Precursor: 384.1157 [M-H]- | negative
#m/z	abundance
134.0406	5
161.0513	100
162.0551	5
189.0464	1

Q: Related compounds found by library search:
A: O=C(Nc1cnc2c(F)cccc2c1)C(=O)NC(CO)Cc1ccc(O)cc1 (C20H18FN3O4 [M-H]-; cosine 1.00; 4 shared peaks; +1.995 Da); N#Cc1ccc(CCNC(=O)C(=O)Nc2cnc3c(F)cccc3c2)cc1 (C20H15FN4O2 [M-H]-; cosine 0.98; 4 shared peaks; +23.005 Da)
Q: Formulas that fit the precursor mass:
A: C20H17F2N3O3 (-2.1 ppm), C17H24ClF4NS (-6.3 ppm), C14H25Cl2F4NO2 (+8.1 ppm), C13H19F4N5O2S (+8.9 ppm); 127 CHNOPSFCl formulas within 10 ppm
Q: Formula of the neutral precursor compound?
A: C20H17F2N3O3
Q: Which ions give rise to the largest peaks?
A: 161.0513 C9H6FN2-; 134.0406 C8H5FN-
Q: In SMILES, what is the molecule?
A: C(c1ccc(F)cc1)C(CO)NC(=O)C(=O)Nc1cnc2c(F)cccc2c1
Q: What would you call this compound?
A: N-[1-(4-fluorophenyl)-3-hydroxypropan-2-yl]-N'-(8-fluoroquinolin-3-yl)ethanediamide
Q: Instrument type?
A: Bruker timsTOF Pro 2
Q: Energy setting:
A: 40 eV
Q: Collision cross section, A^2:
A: 194.4
